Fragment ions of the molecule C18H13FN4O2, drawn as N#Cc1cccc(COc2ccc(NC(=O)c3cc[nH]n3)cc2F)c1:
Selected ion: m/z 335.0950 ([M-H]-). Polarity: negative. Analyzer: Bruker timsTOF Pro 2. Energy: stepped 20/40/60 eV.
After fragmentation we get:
mz <- c(125.0283, 149.0290, 152.0156, 199.0385, 219.0453, 241.0784, 315.0879, 335.0955)
relInt <- c(50, 14, 2, 6, 100, 3, 2, 6)
